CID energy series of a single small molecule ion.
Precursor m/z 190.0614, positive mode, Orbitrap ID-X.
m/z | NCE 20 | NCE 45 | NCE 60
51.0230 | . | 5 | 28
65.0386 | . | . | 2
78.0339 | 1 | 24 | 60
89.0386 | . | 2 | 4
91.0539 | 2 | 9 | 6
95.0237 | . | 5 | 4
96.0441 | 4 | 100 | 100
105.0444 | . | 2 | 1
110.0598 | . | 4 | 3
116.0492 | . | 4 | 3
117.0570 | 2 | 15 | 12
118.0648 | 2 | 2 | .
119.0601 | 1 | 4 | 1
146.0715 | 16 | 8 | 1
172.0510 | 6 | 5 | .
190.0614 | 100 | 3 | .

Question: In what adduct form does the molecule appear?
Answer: [M+H]+
Question: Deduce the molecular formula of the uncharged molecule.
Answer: C9H7N3O2
Question: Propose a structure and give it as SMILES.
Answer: O=C(O)c1cnn(-c2ccccn2)c1
